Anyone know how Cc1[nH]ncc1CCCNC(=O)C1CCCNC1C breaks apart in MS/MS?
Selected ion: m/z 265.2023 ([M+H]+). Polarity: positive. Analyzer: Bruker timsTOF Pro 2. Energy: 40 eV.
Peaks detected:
dominant:
95.0610; 98.0972; 123.0925; 140.1191; 222.1607
intermediate:
70.0656; 82.0655; 100.0767; 121.0772; 126.0920; 166.0984
minor:
109.0770
Ion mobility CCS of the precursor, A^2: 163.4
